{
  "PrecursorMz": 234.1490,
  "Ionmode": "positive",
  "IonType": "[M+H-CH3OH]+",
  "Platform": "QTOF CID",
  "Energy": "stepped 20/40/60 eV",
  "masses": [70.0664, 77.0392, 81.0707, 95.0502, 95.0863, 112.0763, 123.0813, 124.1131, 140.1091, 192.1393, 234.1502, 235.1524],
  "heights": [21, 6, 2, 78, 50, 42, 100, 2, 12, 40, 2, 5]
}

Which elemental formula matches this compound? C15H23NO3
Structure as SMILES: COC(=O)CC(NC(=O)CC1=CCCCC1)C1CC1
